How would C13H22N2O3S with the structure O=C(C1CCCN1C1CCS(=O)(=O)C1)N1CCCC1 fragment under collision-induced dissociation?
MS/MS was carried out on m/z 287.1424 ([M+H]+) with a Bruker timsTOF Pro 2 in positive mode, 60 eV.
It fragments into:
m/z 68.050 (I 12) <C4H6N+>; m/z 69.057 (I 12) <C4H7N+>; m/z 70.065 (I 82) <C4H8N+>; m/z 80.049 (I 2) <C5H6N+>; m/z 81.056 (I 3) <C5H7N+>; m/z 82.066 (I 3) <C5H8N+>; m/z 94.065 (I 6) <C6H8N+>; m/z 95.073 (I 5) <C6H9N+>; m/z 96.081 (I 91) <C6H10N+>; m/z 108.082 (I 3) <C7H10N+>; m/z 119.016 (I 11) <C4H7O2S+>; m/z 122.096 (I 6) <C8H12N+>; m/z 124.114 (I 3) <C8H14N+>; m/z 188.075 (I 100) <C8H14NO2S+>; m/z 190.072 (I 4)
